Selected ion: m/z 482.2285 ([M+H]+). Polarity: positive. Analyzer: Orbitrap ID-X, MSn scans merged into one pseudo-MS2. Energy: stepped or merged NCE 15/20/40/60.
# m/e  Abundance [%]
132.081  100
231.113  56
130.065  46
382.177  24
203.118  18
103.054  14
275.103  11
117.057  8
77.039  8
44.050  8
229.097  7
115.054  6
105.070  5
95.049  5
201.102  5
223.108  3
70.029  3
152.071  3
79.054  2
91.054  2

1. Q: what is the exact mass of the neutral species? 481.2213
2. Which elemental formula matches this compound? C26H31N3O6
3. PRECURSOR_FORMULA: C26H32N3O6+
4. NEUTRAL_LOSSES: C5H8O2 (a Boc group, as isobutene + CO2) to 382.177
5. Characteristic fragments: 77.039 = phenyl
6. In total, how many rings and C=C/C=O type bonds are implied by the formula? 13
7. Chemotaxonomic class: Amino acids, peptides, and analogues
8. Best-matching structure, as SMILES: CC(NC(=O)C1Cc2ccccc2CN1C(=O)OC(C)(C)C)C(=O)Nc1ccc2c(c1)OCCO2
